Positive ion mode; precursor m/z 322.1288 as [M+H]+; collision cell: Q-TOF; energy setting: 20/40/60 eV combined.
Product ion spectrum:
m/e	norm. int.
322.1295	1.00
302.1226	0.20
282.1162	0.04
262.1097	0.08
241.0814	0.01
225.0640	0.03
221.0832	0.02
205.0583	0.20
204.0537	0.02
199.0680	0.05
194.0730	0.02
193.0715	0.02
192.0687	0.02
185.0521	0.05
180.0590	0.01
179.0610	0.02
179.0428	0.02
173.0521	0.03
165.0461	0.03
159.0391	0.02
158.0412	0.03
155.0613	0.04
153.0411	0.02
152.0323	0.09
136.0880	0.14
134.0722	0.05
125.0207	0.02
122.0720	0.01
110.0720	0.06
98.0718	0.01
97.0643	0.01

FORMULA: C15H14F3N5
SMILES: Cc1nc2n(n1)CC(Nc1cc(C#N)ccc1C(F)(F)F)CC2
